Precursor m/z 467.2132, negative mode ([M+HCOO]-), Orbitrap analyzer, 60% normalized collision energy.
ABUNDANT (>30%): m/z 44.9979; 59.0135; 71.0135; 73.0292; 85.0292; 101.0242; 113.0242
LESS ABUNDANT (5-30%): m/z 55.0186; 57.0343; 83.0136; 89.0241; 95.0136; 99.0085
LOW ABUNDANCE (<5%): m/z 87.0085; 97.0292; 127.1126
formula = C19H34O10
smiles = C=CC(CCCCC)OC1OC(COC2OCC(O)C(O)C2O)C(O)C(O)C1O
name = 1-Octen-3-yl primeveroside
reported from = Sedum sarmentosum, Trifolium subterraneum and 3 more
